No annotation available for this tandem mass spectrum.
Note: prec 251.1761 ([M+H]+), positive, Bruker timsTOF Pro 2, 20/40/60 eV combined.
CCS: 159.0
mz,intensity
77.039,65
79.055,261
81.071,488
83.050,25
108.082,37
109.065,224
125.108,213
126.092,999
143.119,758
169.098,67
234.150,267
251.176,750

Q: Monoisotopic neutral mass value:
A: 250.1681
Q: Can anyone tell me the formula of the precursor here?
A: C14H23N2O2+
Q: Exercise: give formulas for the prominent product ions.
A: 234.150 C14H20NO2+, 143.119 C7H15N2O+, 126.092 C7H12NO+, 81.071 C6H9+, 79.055 C6H7+
Q: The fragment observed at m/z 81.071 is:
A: C6H9+
Q: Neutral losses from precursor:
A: H3N (ammonia) to 234.150
Q: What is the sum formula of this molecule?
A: C14H22N2O2
Q: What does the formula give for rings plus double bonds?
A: 5
Q: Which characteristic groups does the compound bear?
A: amide; piperidine
Q: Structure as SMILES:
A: NC(=O)CC1CCCN(C(=O)C2CC2C2CC2)C1
